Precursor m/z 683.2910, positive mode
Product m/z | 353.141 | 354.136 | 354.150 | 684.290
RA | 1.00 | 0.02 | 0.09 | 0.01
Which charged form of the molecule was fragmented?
[2M+Na]+
Neutral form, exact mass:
330.1514
Which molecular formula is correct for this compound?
C17H22N4OS
Write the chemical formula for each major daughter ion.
353.141 C17H22N4NaOS+
Instrument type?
Bruker timsTOF Pro 2
Which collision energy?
20 eV
CCS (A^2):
254.8
